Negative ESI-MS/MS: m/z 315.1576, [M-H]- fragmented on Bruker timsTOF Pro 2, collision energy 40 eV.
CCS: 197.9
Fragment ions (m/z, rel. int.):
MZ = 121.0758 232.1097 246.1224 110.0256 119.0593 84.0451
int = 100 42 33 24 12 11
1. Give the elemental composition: C15H20N6O2
2. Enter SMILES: c1cn(CC2(O)CCN(C(=O)c3[nH]nc4c3CCCC4)C2)nn1
